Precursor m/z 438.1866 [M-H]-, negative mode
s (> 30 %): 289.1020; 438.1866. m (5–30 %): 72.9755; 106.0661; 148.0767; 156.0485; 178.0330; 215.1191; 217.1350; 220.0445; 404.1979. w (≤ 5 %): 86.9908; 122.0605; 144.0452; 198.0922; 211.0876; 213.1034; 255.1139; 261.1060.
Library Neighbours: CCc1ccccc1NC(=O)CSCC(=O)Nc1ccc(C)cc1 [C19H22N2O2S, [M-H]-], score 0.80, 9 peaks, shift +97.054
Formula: C24H29N3O3S
Fragments: 220.0445 C11H10NO2S-, 217.1350 C13H17N2O-, 215.1191 C13H15N2O-, 178.0330 C9H8NOS-, 156.0485 C7H10NOS-, 148.0767 C9H10NO-, 106.0661 C7H8N-, 72.9755 C2HOS-
Smiles: Cc1ccc(NC(=O)CSCC(=O)N2CCC(C(=O)NCc3ccccc3)CC2)cc1
Instrument: Bruker timsTOF Pro 2
Collision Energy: 20/40/60 eV combined
Ccs: 213.5
